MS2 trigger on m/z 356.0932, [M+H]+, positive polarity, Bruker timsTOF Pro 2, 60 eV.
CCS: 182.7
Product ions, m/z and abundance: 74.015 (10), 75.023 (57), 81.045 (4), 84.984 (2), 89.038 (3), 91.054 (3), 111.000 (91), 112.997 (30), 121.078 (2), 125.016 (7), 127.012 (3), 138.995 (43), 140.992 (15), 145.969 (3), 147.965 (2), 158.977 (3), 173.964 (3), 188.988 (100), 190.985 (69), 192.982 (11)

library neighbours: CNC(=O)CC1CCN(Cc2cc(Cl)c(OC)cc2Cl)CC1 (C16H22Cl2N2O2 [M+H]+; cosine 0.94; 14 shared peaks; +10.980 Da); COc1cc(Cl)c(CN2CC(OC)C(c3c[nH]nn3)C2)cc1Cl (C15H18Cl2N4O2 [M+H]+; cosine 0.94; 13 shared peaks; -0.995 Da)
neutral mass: 355.0854
candidate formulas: C19H14FNO5 (+0.9 ppm), C16H19Cl2N3O2 (+1.4 ppm), C9H16Cl2FN9O (+5.7 ppm); 111 CHNOPSFCl formulas within 10 ppm
formula: C16H19Cl2N3O2
precursor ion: C16H20Cl2N3O2+
fragments: 188.988 C8H7Cl2O+; 138.995 C7H4ClO+; 111.000 C6H4Cl+
name: [(2,5-dichloro-4-methoxyphenyl)methyl]({[(2S,3R)-2-(1H-pyrazol-4-yl)oxolan-3-yl]methyl})amine
smiles: COc1cc(Cl)c(CNCC2CCOC2c2cn[nH]c2)cc1Cl
